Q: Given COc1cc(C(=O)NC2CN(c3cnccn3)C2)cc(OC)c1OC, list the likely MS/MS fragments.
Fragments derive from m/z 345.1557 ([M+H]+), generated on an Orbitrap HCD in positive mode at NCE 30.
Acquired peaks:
(108.0555, 112)
(134.0711, 1000)
(152.0817, 131)
(195.0651, 705)
(250.1075, 26)
(345.1550, 281)
